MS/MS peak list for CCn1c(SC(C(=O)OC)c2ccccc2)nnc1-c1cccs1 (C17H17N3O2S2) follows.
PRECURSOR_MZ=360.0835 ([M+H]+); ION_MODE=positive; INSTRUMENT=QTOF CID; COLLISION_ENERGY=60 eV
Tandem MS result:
77.0390 556
91.0546 672
93.0701 103
105.0338 171
110.0063 136
119.0607 34
121.0652 999
178.0440 32
182.9930 66
210.0160 144
Collision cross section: 175.9
